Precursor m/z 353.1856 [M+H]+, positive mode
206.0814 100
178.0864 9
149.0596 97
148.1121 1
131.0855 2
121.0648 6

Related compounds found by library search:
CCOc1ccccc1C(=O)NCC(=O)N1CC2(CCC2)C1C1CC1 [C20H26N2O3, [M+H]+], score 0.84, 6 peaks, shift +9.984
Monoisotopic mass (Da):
352.1787
Write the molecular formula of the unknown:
C21H24N2O3
Top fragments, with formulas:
206.0814 C11H12NO3+, 178.0864 C10H12NO2+, 149.0596 C9H9O2+
Connectivity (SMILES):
CCOc1ccccc1C(=O)NCC(=O)NC1CC(c2ccccc2)C1
Which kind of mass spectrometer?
Orbitrap ID-X
Which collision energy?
NCE 20%
